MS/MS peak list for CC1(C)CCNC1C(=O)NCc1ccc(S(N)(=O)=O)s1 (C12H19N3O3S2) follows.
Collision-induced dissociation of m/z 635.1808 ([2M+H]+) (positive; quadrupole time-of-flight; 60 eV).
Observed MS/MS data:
mz,intensity
82.066,556
98.097,999
143.121,105
318.093,319
CCS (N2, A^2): 223.2
